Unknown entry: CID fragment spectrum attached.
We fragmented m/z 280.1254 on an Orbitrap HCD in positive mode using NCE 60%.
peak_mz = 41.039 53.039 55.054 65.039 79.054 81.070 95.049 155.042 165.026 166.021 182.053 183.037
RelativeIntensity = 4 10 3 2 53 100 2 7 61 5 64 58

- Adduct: [M+H]+
- Mass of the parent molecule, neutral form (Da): 279.1183
- Formula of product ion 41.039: C3H5+
- Molecular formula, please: C14H15F2N3O
- SMILES: OC1CCC(Nc2cnc3cc(F)c(F)cc3n2)CC1
